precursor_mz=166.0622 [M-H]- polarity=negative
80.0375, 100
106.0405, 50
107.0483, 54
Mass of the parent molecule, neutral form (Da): 167.0695. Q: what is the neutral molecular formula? C7H9N3O2. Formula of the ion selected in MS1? C7H8N3O2-. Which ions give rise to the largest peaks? 107.0483 C5H5N3-, 106.0405 C5H4N3-, 80.0375 C4H4N2-. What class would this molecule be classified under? Organic acids and derivatives > Carboxylic acids and derivatives > Amino acids, peptides, and analogues. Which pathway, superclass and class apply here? Alkaloids; Histidine alkaloids. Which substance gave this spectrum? Spinacine. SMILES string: C1(C(=O)O)Cc2nc[nH]c2CN1. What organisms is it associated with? Panax ginseng. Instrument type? Orbitrap ID-X. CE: 60% (normalized).
